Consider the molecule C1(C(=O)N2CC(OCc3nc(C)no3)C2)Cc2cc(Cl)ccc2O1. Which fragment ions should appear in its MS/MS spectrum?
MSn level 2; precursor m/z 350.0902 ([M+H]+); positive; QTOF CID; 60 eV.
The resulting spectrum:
67.0426 7 C4H5N+
89.0400 10 C7H5+
90.0473 6 C7H6+
95.0614 7 C5H7N2+
97.0397 7 C4H5N2O+
100.9975 3
125.0159 100 C7H6Cl+
152.0033 2
153.0101 6 C8H6ClO+
